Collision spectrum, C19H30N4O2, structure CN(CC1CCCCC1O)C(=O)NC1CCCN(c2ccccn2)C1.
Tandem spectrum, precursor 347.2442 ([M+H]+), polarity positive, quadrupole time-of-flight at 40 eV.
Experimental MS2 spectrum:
- Large (above 30% of base peak): 161.108 [C10H13N2+]	204.114 [C11H14N3O+]
- Medium (5-30%): 126.128 [C8H16N+]	133.077 [C8H9N2+]	144.139 [C8H18NO+]
- Small (below 5%): 88.039	95.086 [C7H11+]	107.061 [C6H7N2+]
